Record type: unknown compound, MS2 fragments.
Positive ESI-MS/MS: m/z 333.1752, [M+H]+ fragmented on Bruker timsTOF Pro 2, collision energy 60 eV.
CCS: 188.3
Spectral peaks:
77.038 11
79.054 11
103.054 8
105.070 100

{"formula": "C17H24N4OS", "smiles": "Cc1cccc(CN(C)CC(=O)Nc2nnc(CC(C)C)s2)c1"}
